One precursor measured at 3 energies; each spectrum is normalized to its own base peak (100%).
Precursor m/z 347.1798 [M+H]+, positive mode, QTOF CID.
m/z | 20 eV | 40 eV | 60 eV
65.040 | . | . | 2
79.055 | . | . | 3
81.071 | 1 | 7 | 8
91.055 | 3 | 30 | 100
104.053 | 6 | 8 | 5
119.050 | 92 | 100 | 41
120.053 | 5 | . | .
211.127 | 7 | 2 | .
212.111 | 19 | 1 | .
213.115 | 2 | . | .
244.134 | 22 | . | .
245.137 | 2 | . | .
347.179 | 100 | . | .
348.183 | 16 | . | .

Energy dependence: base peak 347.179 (C19H27N2O2S+) at low CE -> 91.055 (C7H7+) at high CE.
State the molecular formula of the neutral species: C19H26N2O2S. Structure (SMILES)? Cc1cccc(C(=O)NC2CCC(C(=O)N3CCSCC3)CC2)c1.
